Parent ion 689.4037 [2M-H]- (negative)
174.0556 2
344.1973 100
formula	C19H27N3O3
precursor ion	C38H53N6O6-
fragments	344.1973 C19H26N3O3-
smiles	CC(NC(=O)CC1(CN)CCCCC1)c1ccc2c(c1)NC(=O)CO2
instrument	Bruker timsTOF Pro 2
collision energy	stepped 20/40/60 eV
ccs	268.3
